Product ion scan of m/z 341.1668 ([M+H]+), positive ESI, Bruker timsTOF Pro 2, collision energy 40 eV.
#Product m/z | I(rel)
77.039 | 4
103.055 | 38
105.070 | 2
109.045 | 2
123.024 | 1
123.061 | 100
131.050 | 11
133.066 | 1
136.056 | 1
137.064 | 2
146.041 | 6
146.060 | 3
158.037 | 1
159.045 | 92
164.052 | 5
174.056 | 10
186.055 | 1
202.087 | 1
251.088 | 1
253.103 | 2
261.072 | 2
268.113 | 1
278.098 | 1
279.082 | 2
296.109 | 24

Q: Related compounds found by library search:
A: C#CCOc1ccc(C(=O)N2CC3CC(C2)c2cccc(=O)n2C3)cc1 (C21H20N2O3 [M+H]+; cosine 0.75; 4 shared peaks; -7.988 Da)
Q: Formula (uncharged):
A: C20H21FN2O2
Q: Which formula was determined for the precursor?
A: C20H22FN2O2+
Q: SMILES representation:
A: CN(C)Cc1c(C(=O)NCCc2ccc(F)cc2)oc2ccccc12
